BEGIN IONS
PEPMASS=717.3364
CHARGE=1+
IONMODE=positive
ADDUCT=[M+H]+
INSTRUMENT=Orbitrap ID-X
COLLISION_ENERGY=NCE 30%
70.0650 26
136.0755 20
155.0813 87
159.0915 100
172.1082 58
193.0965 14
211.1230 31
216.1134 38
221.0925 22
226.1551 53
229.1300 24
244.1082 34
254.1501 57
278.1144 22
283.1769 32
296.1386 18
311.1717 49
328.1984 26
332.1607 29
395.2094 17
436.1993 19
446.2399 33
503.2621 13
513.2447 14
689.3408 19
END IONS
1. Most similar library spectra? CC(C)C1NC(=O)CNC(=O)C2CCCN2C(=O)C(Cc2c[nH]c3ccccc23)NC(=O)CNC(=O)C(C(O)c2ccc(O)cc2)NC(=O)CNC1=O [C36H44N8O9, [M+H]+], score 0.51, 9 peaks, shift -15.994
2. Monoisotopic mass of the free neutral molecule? 716.3282
3. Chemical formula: C36H44N8O8
4. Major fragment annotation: 689.3408 C35H45N8O7+, 159.0915 C10H11N2+, 136.0755 C8H10NO+, 70.0650 C4H8N+
5. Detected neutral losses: CO (carbon monoxide) to 689.3408
6. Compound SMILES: CC(C)C1NC(=O)CNC(=O)C2CCCN2C(=O)C(Cc2c[nH]c3ccccc23)NC(=O)CNC(=O)C(Cc2ccc(O)cc2)NC(=O)CNC1=O
7. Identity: Cyclo(glycyltryptophylprolylglycylvalylglycyltyrosyl)
